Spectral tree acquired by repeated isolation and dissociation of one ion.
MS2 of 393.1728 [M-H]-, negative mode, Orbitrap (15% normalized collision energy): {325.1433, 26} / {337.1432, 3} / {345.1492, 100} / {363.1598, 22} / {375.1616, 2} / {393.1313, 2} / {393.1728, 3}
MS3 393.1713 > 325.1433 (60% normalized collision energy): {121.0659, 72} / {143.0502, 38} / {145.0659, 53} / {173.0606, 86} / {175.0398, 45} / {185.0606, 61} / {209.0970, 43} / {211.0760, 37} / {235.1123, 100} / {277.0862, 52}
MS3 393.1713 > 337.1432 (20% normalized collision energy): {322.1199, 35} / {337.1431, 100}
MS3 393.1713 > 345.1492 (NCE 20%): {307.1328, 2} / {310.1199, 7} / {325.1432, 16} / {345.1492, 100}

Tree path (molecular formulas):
C21H26FO6- -(CH5FO2)-> C20H21O4-
C21H26FO6- -(FH5O2)-> C21H21O4-
C21H26FO6- -(CH4O2)-> C20H22FO4-
Q: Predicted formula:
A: C21H27FO6
Q: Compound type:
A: Lipids and lipid-like molecules > Steroids and steroid derivatives > Hydroxysteroids
Q: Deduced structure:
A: CC12C=CC(=O)C=C1CCC1C3CC(O)C(O)(C(=O)CO)C3(C)CC(O)C12F
Q: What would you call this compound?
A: triamcinolone
